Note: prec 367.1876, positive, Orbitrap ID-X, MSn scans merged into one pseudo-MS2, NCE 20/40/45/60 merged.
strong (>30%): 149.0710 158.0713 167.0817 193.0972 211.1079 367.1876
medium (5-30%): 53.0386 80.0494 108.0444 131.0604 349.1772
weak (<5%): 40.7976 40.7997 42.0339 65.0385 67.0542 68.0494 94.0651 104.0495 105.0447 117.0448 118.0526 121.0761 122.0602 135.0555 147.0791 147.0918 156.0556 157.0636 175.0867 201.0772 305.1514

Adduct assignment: [M+H]+. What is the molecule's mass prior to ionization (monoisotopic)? 366.1804. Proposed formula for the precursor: C19H23N6O2+. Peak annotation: 193.0972 C10H13N2O2+; 167.0817 C8H11N2O2+; 149.0710 C8H9N2O+. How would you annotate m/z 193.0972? C10H13N2O2+. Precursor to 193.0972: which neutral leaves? C9H10N4. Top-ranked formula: C19H22N6O2. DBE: 12. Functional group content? amide, pyridine, imidazole, pyrazole. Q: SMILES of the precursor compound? c1ccnc(-n2ccnc2)c1CNC(=O)c1nn(C)c2c1CC(C)OC2C.
